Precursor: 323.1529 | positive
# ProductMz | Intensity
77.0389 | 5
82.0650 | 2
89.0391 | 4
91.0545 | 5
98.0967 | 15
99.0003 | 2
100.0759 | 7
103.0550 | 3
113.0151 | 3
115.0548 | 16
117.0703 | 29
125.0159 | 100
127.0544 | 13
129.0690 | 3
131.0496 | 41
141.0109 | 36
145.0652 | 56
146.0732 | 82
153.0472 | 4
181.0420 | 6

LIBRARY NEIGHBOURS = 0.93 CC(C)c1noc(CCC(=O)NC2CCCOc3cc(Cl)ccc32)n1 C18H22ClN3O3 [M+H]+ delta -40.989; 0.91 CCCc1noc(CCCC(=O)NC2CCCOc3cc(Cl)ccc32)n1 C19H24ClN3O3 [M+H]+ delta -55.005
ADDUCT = [M+H]+
NEUTRAL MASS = 322.1448
FORMULA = C17H23ClN2O2
DIAGNOSTIC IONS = 125.0159 = chlorobenzyl; 91.0545 = benzyl/tropylium; 77.0389 = phenyl
SMILES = CC1NCCCC1C(=O)NC1CCCOc2cc(Cl)ccc21
INSTRUMENT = Bruker timsTOF Pro 2
COLLISION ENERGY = 60 eV
CCS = 179.5
